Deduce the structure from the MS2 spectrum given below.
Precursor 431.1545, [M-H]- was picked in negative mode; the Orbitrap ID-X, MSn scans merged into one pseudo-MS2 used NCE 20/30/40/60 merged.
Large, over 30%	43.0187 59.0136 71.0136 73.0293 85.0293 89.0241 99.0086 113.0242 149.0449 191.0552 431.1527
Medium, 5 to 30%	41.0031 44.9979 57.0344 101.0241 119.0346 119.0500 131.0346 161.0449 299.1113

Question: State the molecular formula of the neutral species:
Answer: C19H28O11
Question: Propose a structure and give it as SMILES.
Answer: OCC1OC(OCCc2ccc(O)cc2)C(OC2OCC(O)(CO)C2O)C(O)C1O
Question: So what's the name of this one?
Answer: Darendoside A
Question: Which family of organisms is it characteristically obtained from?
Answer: Lamiaceae
